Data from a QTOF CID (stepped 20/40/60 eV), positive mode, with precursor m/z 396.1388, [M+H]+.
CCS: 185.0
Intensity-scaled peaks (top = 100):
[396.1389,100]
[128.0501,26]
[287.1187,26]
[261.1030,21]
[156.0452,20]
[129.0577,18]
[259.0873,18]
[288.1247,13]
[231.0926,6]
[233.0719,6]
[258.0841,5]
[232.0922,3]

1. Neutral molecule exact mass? 395.1304
2. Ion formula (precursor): C21H22N3O3S+
3. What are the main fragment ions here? 287.1187 C19H15N2O+; 261.1030 C17H13N2O+; 156.0452 C10H6NO+; 129.0577 C9H7N+; 128.0501 C9H6N+
4. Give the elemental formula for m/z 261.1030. C17H13N2O+
5. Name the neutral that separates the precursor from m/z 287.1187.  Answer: C2H7NO2S
6. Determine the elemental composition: C21H21N3O3S
7. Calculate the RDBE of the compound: 13
8. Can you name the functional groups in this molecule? amide, sulfonamide, benzene ring, pyridine
9. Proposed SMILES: CN(C)S(=O)(=O)c1ccc2c(c1)N(C(=O)c1ccnc3ccccc13)CCC2
